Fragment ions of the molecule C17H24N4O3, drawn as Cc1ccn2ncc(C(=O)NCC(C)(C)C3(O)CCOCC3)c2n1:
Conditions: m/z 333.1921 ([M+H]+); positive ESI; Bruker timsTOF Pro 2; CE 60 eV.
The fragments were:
• mz 78.035 abund 0.02
• mz 105.045 abund 0.16
• mz 132.057 abund 0.14
• mz 160.051 abund 1.00
Ion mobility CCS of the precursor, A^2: 180.6
